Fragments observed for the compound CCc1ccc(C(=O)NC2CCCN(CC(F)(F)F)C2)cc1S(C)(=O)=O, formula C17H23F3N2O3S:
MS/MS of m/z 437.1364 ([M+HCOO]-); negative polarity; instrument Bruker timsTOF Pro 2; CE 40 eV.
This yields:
78.9851   93 = CH3O2S-
183.0487   229 = C9H11O2S-
331.1136   45
351.1183   182 = C17H20FN2O3S-
371.1249   999 = C17H21F2N2O3S-
391.1301   260 = C17H22F3N2O3S-
